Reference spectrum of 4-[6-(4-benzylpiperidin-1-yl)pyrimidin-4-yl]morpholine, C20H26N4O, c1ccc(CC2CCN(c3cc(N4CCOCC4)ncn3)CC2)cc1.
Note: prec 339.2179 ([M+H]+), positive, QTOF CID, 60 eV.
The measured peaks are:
INTERMEDIATE: 91.0548 [C7H7+] / 163.0991 [C8H11N4+] / 165.0903 [C8H11N3O+] / 219.1252 [C11H15N4O+]
DOMINANT: 149.0838 [C7H9N4+] / 193.1092 [C9H13N4O+] / 207.1251 [C10H15N4O+]
CCS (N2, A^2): 191.8
